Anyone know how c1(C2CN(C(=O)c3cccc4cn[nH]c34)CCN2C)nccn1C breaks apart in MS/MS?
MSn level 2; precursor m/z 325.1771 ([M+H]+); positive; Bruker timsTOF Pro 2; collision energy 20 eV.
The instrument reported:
strong (>30%): 83.0603 [C4H7N2+] 243.1244 [C13H15N4O+] 325.1771 [C17H21N6O+]
medium (5-30%): 145.0404 [C8H5N2O+]
CCS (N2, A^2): 174.8
